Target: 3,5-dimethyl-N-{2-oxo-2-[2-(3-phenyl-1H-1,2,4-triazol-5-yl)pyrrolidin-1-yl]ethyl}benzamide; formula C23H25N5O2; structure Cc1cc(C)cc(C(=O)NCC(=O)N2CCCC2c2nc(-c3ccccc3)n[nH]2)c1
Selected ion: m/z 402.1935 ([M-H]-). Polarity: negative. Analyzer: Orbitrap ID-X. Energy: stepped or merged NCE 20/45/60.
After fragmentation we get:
41.0141	49
41.9981	33
144.0562	21
144.0814	41
158.0718	22
184.0874	206
185.0826	94
188.0711	109
196.0874	157
205.0977	69
213.1140	999
402.1937	607
